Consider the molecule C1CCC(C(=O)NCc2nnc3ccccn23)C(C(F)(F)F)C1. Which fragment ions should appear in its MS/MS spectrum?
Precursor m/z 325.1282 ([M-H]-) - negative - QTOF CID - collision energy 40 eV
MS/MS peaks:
91.0284 <8>; 91.0323 <10>; 104.0509 <9>; 118.0408 <100>; 132.0548 <12>; 166.0673 <70>; 209.0799 <11>; 237.0779 <21>; 238.0997 <30>; 263.0930 <8>; 265.1106 <93>; 285.1144 <9>
